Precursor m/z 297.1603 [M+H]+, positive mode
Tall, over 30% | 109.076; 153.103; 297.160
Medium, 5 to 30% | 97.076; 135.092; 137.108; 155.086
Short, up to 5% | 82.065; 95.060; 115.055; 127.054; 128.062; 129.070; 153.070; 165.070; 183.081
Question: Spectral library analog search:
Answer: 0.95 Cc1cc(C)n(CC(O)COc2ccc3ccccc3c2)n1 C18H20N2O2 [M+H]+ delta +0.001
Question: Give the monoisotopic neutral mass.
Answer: 296.1525
Question: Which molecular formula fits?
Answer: C18H20N2O2
Question: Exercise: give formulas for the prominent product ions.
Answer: 153.103 C8H13N2O+; 109.076 C6H9N2+; 97.076 C5H9N2+
Question: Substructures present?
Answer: alcohol, benzene ring, pyrazole
Question: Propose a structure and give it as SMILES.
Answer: Cc1cc(C)n(CC(O)COc2cccc3ccccc23)n1
Question: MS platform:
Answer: Bruker timsTOF Pro 2
Question: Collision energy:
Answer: stepped 20/40/60 eV
Question: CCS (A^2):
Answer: 167.7
